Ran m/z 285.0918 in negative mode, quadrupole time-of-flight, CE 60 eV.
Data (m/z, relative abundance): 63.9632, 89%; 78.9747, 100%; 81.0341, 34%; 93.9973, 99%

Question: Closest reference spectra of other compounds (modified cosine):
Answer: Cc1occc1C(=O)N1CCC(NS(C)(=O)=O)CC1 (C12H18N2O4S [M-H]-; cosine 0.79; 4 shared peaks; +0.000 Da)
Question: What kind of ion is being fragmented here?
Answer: [M-H]-
Question: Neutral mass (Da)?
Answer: 286.0987
Question: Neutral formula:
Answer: C12H18N2O4S
Question: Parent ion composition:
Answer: C12H17N2O4S-
Question: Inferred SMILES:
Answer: Cc1ccoc1C(=O)N1CCCC(NS(C)(=O)=O)C1
